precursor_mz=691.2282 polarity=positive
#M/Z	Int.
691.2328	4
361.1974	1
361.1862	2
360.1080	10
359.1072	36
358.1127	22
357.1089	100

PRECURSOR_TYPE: [2M+Na]+
Assigned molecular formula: C16H19ClN4O2
Product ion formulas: 357.1089 C16H19ClN4NaO2+
Instrument: Bruker timsTOF Pro 2
Energy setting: 20 eV
Collision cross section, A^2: 263.6
